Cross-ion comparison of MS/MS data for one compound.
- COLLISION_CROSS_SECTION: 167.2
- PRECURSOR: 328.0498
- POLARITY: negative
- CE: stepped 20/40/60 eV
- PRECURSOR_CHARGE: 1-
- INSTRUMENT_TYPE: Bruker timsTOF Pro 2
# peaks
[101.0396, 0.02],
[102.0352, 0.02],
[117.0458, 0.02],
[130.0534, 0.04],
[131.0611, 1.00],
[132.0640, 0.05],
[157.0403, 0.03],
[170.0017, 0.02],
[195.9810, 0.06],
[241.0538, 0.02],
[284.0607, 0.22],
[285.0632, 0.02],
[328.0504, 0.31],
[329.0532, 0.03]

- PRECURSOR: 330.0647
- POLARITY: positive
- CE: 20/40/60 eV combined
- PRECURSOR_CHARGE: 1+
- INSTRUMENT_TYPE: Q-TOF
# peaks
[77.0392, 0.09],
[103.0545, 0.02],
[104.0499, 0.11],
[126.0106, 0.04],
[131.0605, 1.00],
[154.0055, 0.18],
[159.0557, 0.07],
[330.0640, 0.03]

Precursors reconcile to 329.0571 from 328.0498 as [M-H]-; 329.0574 from 330.0647 as [M+H]+.
Which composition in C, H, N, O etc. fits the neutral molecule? C16H12ClN3O3
Annotate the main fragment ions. from the [M-H]- precursor, 284.0607 C15H11ClN3O-, 195.9810 C8H3ClNO3-, 131.0611 C8H7N2-, 130.0534 C8H6N2-
Resolved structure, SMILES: O=C(Cc1n[nH]c2ccccc12)Nc1cc(Cl)cc(C(=O)O)c1
